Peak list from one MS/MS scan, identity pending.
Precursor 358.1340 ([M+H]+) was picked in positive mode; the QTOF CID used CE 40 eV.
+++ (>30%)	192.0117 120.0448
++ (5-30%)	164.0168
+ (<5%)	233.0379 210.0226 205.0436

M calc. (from [M+H]+): 358.1340 - 1.0073 = 357.1267 Da
Elemental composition C17H19N5O2S (+2.2 ppm, RDBE 11), picked from 77 formulas within 10 ppm.
My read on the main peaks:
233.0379 C11H9N2O2S+, loss of C6H11N3
192.0117 C9H6NO2S+, loss of C8H14N4
164.0168 C8H6NOS+, loss of C9H14N4O
Cleavage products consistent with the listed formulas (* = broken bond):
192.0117 *C(=O)c1csc(-c2ccc(C)o2)n1
164.0168 *c1csc(-c2ccc(C)o2)n1
The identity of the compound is Cc1ccc(-c2nc(C(=O)N3CCCC(Cn4ccnn4)C3)cs2)o1, formula C17H19N5O2S.
